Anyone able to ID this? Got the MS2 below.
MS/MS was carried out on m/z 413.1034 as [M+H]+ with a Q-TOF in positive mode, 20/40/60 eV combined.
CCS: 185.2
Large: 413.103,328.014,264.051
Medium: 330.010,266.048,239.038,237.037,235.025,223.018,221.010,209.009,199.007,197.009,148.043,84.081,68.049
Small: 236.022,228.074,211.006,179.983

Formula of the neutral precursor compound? C15H20ClF3N4O2S. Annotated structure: FC(F)(F)c1cnc(N2CCN(S(=O)(=O)N3CCCCC3)CC2)c(Cl)c1.
